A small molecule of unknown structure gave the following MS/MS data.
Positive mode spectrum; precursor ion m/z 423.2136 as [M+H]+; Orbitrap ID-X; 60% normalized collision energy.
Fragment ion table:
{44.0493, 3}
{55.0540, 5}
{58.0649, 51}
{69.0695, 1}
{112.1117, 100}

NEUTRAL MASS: 422.2066
PRECURSOR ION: C22H27N6O3+
FORMULA: C22H26N6O3
GROUPS: amide; tertiary amine; benzene ring; pyridine
SMILES: O=C(CN1CCCCCC1)Nc1ccc(NC(=O)Cn2nc3ccccn3c2=O)cc1
